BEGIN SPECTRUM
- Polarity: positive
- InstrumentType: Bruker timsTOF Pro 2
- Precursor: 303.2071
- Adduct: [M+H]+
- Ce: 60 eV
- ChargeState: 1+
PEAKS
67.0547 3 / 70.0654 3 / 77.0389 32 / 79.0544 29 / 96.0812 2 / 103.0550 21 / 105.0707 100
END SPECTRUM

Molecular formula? C18H26N2O2. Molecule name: 2-{cyclopropyl[1-(hydroxymethyl)cyclobutyl]amino}-N-[(3-methylphenyl)methyl]acetamide. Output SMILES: Cc1cccc(CNC(=O)CN(C2CC2)C2(CO)CCC2)c1.
